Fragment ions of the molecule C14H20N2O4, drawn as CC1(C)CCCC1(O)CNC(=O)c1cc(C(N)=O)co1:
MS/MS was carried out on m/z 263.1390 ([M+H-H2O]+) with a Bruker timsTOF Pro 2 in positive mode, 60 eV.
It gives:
strong (>30%): 92.998 [C5HO2+] 120.993 [C6HO3+]
medium (5-30%): 95.013 [C5H3O2+] 110.025 [C5H4NO2+] 120.009 [C6H2NO2+] 138.019 [C6H4NO3+]
weak (<5%): 82.029 [C4H4NO+]
